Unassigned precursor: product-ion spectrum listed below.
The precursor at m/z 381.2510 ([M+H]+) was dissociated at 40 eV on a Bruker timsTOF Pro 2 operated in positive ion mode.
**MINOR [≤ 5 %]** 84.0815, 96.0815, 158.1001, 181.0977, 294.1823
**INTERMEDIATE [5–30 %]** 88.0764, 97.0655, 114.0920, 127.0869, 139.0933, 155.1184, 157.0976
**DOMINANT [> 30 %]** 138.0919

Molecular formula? C19H32N4O4. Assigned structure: C1CCN2C(=O)CC(NC(=O)NCC3(N4CCOCC4)CCOCC3)C2C1. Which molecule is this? 1-{[4-(morpholin-4-yl)oxan-4-yl]methyl}-3-(3-oxo-octahydroindolizin-1-yl)urea.
